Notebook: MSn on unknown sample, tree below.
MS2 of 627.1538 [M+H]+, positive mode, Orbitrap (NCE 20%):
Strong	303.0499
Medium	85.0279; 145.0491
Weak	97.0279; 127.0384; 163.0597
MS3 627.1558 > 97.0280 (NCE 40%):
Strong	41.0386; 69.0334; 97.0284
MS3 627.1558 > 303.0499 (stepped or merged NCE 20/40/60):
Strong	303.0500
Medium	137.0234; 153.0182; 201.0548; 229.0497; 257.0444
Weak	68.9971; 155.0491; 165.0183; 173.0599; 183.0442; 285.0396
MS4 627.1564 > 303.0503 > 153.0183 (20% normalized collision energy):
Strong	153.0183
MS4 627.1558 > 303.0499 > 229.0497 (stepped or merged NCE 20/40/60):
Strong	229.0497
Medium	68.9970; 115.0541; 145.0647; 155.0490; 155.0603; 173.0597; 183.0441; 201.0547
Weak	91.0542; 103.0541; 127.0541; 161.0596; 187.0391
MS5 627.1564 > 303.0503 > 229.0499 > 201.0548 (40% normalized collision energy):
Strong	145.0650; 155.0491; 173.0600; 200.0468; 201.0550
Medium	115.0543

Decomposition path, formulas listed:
C27H31O17+ -(C22H26O15)-> C5H5O2+
C27H31O17+ -(C12H20O10)-> C15H11O7+ -(C8H6O3)-> C7H5O4+
formula: C27H30O17
smiles: O=c1c(OC2OC(CO)C(OC3OC(CO)C(O)C(O)C3O)C(O)C2O)c(-c2ccc(O)c(O)c2)oc2cc(O)cc(O)c12
